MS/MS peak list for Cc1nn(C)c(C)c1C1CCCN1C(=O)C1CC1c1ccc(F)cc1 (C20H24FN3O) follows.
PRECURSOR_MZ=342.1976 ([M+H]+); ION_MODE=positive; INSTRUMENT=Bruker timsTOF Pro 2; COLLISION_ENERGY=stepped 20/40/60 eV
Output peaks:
strong (>30%): 70.0652 [C4H8N+] 135.0609 [C9H8F+] 145.0454 [C10H6F+] 163.0561 [C10H8FO+] 342.1982 [C20H25FN3O+]
medium (5-30%): 109.0452 [C7H6F+] 111.0923 [C6H11N2+] 115.0546 [C9H7+] 125.0391 [C10H5+] 133.0454 [C9H6F+] 163.1235 [C10H15N2+] 173.0516 232.1138 [C14H15FNO+]
weak (<5%): 123.0921 [C7H11N2+] 147.0921 [C9H11N2+] 180.1500 [C10H18N3+]
